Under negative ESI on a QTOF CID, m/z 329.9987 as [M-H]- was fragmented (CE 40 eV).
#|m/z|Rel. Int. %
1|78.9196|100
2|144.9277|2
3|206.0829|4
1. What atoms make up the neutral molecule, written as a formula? C12H14BrNO5
2. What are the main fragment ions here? 206.0829 C11H12NO3-, 78.9196 Br-
3. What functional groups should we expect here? carboxylic acid, amide, furan, aryl bromide
4. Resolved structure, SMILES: O=C(O)CN(C(=O)c1coc(Br)c1)C1CCOCC1
